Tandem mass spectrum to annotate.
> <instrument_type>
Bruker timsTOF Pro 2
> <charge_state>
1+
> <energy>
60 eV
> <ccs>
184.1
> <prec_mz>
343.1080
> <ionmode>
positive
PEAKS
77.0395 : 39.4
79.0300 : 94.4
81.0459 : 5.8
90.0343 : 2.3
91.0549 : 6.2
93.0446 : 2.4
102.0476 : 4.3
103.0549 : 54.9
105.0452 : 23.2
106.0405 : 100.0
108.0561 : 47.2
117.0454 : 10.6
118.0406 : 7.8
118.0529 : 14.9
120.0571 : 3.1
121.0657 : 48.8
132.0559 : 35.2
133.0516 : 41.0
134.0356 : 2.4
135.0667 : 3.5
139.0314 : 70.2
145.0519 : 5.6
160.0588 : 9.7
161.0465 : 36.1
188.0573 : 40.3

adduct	[M+H]+
formula	C16H15ClN6O
smiles	Cc1ccc(Cl)cc1CNC(=O)Nc1cnn(-c2ncccn2)c1
